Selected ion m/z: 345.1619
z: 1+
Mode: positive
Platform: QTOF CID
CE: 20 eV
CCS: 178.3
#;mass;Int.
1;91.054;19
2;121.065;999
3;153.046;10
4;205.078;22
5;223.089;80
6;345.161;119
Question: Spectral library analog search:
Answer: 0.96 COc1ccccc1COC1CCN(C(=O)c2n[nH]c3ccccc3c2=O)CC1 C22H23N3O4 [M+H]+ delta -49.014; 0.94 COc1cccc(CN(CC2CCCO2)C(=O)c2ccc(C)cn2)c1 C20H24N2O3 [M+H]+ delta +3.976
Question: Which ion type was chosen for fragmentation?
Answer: [M+H]+
Question: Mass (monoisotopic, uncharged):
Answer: 344.1536
Question: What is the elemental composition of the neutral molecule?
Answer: C19H21FN2O3
Question: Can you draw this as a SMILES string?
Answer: COc1cccc(CN(CC2CCCO2)C(=O)c2ccc(F)cn2)c1
Question: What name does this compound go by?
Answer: 5-fluoro-N-[(3-methoxyphenyl)methyl]-N-[(oxolan-2-yl)methyl]pyridine-2-carboxamide
